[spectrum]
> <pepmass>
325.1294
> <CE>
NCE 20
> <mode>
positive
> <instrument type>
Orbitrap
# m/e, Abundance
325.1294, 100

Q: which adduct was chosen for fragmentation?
[M+H]+
Molecular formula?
C17H16N4O3
